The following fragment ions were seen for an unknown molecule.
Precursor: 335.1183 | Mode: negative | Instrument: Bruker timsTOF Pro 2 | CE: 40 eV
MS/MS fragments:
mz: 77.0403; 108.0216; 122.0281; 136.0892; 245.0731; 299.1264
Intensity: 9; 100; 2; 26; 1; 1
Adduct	[M-H]-
Formula	C15H20N4O3S
Groups	methoxy; sulfonamide; benzene ring; piperidine
Smiles	COc1ccccc1S(=O)(=O)N1CCC(c2n[nH]c(C)n2)CC1
